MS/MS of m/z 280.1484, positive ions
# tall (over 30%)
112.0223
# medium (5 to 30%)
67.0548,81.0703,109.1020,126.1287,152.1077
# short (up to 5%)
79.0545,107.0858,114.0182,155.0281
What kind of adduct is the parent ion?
[M+H]+
Exact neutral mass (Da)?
279.1405
What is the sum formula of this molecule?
C14H21N3OS
Assign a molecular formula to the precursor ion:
C14H22N3OS+
Sum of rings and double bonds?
6
Annotation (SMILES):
CC(NC(=O)N1CCC2(CCC2)CC1)c1nccs1
Instrument:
Bruker timsTOF Pro 2
Energy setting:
40 eV
CCS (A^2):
166.9
